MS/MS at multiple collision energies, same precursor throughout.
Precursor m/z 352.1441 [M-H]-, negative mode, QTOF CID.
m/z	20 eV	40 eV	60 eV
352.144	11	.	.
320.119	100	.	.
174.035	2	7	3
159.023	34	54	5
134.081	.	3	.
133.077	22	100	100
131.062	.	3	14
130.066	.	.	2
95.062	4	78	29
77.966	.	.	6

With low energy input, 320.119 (C14H18N5O2S-) is the prominent product ion; with high energy input, 133.077 (C8H9N2-) is.
{"formula": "C15H23N5O3S", "smiles": "COC1CC(c2nc(C)c(C)[nH]2)N(S(=O)(=O)c2c(C)cnn2C)C1", "name": "2-[(2S,4R)-1-[(1,4-dimethyl-1H-pyrazol-5-yl)sulfonyl]-4-methoxypyrrolidin-2-yl]-4,5-dimethyl-1H-imidazole"}
